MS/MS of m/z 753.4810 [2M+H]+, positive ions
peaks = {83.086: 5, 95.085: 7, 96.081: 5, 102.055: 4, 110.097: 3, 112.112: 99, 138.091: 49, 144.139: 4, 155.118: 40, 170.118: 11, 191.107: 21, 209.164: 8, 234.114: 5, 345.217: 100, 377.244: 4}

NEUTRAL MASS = 376.2362
FORMULA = C21H32N2O4
FRAGMENTS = 345.217 C20H29N2O3+; 191.107 C12H15O2+; 155.118 C8H15N2O+; 138.091 C8H12NO+; 112.112 C7H14N+
SMILES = COC1(C)CCCN(C(=O)NCC(C)(C)c2ccc3c(c2)OCCO3)CC1
NAME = N-[2-(2,3-dihydro-1,4-benzodioxin-6-yl)-2-methylpropyl]-4-methoxy-4-methylazepane-1-carboxamide
INSTRUMENT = Bruker timsTOF Pro 2
COLLISION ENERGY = 60 eV
CCS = 281.4
